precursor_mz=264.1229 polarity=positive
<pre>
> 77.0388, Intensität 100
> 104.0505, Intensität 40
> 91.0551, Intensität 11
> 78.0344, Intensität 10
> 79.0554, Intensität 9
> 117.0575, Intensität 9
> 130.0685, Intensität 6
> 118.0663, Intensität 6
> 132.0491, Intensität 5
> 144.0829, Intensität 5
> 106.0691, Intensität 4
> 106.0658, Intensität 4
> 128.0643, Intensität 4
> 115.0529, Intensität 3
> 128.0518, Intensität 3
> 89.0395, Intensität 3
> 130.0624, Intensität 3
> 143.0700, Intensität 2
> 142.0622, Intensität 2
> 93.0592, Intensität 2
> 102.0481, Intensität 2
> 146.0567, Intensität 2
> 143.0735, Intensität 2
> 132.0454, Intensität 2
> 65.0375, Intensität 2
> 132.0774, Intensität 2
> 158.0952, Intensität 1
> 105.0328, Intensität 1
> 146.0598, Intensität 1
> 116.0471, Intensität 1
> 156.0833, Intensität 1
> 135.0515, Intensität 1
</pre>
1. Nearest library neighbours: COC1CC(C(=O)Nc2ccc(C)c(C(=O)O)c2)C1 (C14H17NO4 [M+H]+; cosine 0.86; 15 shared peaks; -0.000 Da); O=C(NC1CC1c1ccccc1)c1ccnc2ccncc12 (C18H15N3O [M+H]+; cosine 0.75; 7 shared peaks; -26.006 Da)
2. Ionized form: [M+H]+
3. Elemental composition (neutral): C14H17NO4
4. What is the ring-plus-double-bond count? 7
5. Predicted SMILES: COC(C(=O)Nc1ccc(C)c(C(=O)O)c1)C1CC1
6. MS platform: Bruker timsTOF Pro 2
7. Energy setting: 60 eV
8. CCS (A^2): 162.8
